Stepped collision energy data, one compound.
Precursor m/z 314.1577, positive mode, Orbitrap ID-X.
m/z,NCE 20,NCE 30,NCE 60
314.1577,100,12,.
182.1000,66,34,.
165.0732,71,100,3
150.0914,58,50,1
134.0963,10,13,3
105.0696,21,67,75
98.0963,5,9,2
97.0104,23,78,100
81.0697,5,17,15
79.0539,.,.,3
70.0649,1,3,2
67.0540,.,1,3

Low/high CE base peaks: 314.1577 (C19H24NOS+) / 97.0104 (C5H5S+).
So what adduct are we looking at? [M+H]+
Write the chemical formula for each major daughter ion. 182.1000 C10H16NS+; 165.0732 C10H13S+; 150.0914 C9H12NO+; 134.0963 C9H12N+; 105.0696 C8H9+; 97.0104 C5H5S+; 81.0697 C6H9+
Formula: C19H23NOS
Give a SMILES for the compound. Cc1cccc(CC(=O)NCC2(c3ccsc3)CCCC2)c1
